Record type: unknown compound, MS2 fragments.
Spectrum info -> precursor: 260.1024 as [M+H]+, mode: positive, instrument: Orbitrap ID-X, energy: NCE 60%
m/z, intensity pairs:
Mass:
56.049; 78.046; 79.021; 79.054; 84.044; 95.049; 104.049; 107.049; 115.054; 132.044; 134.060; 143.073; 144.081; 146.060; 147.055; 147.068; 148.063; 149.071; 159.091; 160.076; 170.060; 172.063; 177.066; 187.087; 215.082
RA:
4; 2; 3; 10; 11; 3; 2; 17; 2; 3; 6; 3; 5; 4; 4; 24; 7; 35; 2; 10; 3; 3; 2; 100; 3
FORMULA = C13H13N3O3
GROUPS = imide; benzene ring
SMILES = c1(C)ccc2oc(NC3CCC(=O)NC3=O)nc2c1
